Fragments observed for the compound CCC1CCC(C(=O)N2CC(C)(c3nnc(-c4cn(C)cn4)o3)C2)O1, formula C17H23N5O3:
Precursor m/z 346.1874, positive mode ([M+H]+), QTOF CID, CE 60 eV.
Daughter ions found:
79.0547[324] C6H7+
81.0703[611] C6H9+
94.0655[168] C6H8N+
95.0606[217] C5H7N2+
97.0401[190] C4H5N2O+
108.0560[913] C5H6N3+
109.0401[410] C5H5N2O+
120.0692[148]
124.0515[252]
148.0878[283] C8H10N3+
163.0986[468] C8H11N4+
191.0934[999] C9H11N4O+
Ion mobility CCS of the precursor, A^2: 179.5
